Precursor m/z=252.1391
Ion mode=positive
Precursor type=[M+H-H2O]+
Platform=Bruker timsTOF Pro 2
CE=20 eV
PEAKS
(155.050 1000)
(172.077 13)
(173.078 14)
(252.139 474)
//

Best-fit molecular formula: C17H19NO2
Precursor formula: C17H18NO+
Can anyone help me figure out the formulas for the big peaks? 155.050 C11H7O+
What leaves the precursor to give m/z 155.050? C6H11N
Structural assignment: O=C(NCC1CCCC1O)c1ccc2ccccc2c1
Name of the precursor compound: N-{[(1R,2S)-2-hydroxycyclopentyl]methyl}naphthalene-2-carboxamide
